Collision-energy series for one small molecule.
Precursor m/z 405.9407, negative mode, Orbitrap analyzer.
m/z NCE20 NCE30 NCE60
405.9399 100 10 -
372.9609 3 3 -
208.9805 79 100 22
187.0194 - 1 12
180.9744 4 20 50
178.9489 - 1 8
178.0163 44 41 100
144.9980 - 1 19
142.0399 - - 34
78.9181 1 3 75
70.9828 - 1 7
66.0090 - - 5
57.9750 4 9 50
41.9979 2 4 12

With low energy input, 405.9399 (C16H10BrClN3OS-) is the prominent product ion; with high energy input, 178.0163 (C8H5ClN3-) is.
1. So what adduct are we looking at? [M-H]-
2. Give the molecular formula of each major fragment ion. 178.0163 C8H5ClN3-, 142.0399 C8H4N3-, 78.9181 Br-
3. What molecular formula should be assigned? C16H11BrClN3OS
4. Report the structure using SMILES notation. O=C(CSc1n[nH]c(-c2ccccc2Cl)n1)c1ccc(Br)cc1
